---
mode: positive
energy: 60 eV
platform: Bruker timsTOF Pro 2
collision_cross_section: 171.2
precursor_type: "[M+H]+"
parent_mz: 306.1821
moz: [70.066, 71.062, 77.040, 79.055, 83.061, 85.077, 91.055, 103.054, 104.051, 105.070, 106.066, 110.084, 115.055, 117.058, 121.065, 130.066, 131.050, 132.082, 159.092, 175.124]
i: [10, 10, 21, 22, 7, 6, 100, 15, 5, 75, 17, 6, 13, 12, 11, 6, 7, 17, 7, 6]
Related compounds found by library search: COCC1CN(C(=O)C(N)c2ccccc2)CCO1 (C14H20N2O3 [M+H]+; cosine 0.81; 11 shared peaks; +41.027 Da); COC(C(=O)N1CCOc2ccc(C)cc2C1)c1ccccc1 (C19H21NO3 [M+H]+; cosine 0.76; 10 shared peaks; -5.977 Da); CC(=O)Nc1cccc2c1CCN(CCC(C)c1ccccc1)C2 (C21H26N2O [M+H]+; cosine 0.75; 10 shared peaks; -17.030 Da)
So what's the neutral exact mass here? 305.1739
Formulas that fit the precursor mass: C16H23N3O3 (+2.9 ppm), C15H28ClNO3 (-3.1 ppm), C11H24ClN7O (+5.7 ppm), C16H23F4N (-6.0 ppm), C11H23F4N3O2 (+7.2 ppm); 16 CHNOPSFCl formulas within 10 ppm
Best-fit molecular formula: C16H23N3O3
Which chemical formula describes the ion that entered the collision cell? C16H24N3O3+
Note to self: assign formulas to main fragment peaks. 105.070 C8H9+; 91.055 C7H7+; 79.055 C6H7+
Class-specific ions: 91.055 = benzyl/tropylium, 77.040 = phenyl
Which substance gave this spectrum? N-ethyl-4-(2-methoxy-2-phenylacetyl)piperazine-1-carboxamide
Connectivity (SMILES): CCNC(=O)N1CCN(C(=O)C(OC)c2ccccc2)CC1
